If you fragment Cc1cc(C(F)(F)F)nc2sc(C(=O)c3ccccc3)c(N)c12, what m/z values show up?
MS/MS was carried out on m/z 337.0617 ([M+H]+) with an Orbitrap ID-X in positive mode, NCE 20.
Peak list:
+++ (30-100%):
337.061 [C16H12F3N2OS+]
++ (5-30%):
105.033 [C7H5O+]; 259.015 [C10H6F3N2OS+]
+ (0-5%):
317.055 [C16H11F2N2OS+]
